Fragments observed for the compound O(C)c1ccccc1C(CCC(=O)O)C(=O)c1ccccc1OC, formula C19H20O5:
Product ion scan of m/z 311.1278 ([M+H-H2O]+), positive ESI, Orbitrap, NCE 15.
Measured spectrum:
119.0489,9% <C8H7O+>
121.0646,4% <C8H9O+>
135.0441,8% <C8H7O2+>
137.0594,5% <C8H9O2+>
175.0753,70% <C11H11O2+>
185.0593,4% <C12H9O2+>
203.0701,12% <C12H11O3+>
265.1221,100% <C18H17O2+>
283.1323,4% <C18H19O3+>
293.1171,16% <C19H17O3+>
311.1280,23% <C19H19O4+>
